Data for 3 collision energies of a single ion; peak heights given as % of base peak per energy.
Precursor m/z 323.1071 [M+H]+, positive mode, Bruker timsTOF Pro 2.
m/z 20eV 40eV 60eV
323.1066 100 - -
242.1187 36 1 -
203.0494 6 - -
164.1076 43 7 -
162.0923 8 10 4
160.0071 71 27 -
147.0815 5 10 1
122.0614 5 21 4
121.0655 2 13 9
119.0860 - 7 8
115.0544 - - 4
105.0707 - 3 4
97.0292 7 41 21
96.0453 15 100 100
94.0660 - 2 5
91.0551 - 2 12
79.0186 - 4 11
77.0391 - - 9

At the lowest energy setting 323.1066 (C15H19N2O4S+) is the base peak; at the highest, 96.0453 (C5H6NO+) is.
FRAGMENTS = 242.1187 C15H16NO2+, 164.1076 C10H14NO+, 160.0071 C5H6NO3S+, 147.0815 C10H11O+, 122.0614 C7H8NO+, 121.0655 C8H9O+, 96.0453 C5H6NO+, 91.0551 C7H7+
FORMULA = C15H18N2O4S
NAME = 5-[(7-methyl-2,3,4,5-tetrahydro-1,4-benzoxazepin-4-yl)methyl]furan-2-sulfonamide
SMILES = Cc1ccc2c(c1)CN(Cc1ccc(S(N)(=O)=O)o1)CCO2
